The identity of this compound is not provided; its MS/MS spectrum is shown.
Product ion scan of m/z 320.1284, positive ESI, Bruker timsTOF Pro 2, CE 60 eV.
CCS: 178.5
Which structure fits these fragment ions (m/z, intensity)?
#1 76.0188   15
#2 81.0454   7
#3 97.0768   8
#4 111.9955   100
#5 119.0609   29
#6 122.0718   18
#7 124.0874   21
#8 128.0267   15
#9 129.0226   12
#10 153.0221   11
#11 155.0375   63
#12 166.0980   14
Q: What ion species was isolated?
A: [M+H]+
Q: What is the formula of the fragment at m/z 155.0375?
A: C7H8ClN2+
Q: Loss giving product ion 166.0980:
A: C7H7ClN2
Q: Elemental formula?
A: C15H18ClN5O
Q: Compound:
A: 4-[4-(5-chloropyridin-2-yl)morpholin-2-yl]-N,N-dimethylpyrimidin-2-amine
Q: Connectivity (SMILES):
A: CN(C)c1nccc(C2CN(c3ccc(Cl)cn3)CCO2)n1
